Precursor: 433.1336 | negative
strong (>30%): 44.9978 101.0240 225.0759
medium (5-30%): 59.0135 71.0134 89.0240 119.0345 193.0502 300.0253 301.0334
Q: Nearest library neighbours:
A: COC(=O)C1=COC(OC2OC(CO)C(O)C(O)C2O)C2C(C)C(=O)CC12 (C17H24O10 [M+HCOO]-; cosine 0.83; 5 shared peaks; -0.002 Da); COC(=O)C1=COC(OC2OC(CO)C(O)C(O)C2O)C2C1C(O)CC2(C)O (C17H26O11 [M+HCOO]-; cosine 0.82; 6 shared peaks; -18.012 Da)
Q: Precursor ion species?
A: [M+HCOO]-
Q: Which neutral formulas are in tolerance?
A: C21H22ClFN2O2 (0.0 ppm), C12H18F2N10OS (0.0 ppm), C23H26Cl2O (-1.7 ppm), C17H24O10 (-4.0 ppm), C13H29ClN4O3S2 (-4.0 ppm); 64 CHNOPSFCl formulas within 5 ppm
Q: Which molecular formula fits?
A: C17H24O10
Q: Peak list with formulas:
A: 225.0759 C11H13O5-, 101.0240 C4H5O3-, 89.0240 C3H5O3-, 59.0135 C2H3O2-, 44.9978 CHO2-
Q: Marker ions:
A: 59.0135 = acetate or sugar cross-ring ion
Q: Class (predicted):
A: Prenol lipids / Terpene glycosides
Q: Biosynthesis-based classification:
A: Terpenoids / Monoterpenoids / Iridoids monoterpenoids
Q: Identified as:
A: Verbenalin
Q: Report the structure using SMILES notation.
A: COC(=O)C1=COC(OC2OC(CO)C(O)C(O)C2O)C2C(C)CC(=O)C12
Q: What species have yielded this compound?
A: Verbena officinalis, Verbena hastata and others
Q: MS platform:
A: Orbitrap ID-X
Q: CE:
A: 30% (normalized)
